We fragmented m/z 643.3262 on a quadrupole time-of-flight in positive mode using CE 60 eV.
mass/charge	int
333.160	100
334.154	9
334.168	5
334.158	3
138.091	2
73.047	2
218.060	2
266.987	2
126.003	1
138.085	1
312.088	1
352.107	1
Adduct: [2M+Na]+
Neutral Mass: 310.1693
Formula: C16H23FN2O3
Smiles: COc1cc(CCNC(=O)N2CCC(C(C)O)C2)ccc1F
